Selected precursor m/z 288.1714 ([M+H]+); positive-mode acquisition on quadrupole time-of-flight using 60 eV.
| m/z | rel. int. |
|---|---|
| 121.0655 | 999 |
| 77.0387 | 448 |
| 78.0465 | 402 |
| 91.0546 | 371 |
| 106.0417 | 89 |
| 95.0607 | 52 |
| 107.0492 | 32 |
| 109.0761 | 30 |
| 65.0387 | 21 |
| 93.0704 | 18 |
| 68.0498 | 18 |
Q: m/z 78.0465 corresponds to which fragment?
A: C6H6+
Q: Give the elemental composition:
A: C16H21N3O2
Q: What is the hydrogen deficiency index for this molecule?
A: 8
Q: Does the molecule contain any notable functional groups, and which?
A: amide, methoxy, benzene ring, pyrazole
Q: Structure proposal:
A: COc1ccc(CN(C)C(=O)CCc2cnn(C)c2)cc1
